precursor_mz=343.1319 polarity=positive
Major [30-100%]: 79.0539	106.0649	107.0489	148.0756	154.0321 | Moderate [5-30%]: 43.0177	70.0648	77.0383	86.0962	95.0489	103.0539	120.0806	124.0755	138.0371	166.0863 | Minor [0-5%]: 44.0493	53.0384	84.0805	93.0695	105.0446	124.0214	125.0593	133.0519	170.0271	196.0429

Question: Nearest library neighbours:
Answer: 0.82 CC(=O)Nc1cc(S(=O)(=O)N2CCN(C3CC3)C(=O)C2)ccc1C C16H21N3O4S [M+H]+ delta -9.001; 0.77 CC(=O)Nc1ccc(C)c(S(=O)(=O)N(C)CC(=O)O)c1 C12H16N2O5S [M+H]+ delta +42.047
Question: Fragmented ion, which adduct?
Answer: [M+H]+
Question: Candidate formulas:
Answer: C18H19ClN4O (-0.3 ppm), C15H22N2O5S (-0.9 ppm), C14H28FO2PS2 (-1.8 ppm), C15H28ClFOS2 (-2.3 ppm), C16H23FN2OS2 (+3.0 ppm); 36 CHNOPSFCl formulas within 5 ppm
Question: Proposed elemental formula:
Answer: C15H22N2O5S
Question: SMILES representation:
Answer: CC(=O)Nc1cc(S(=O)(=O)NC(CC(C)C)C(=O)O)ccc1C
Question: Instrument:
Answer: Orbitrap ID-X
Question: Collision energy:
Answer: NCE 60
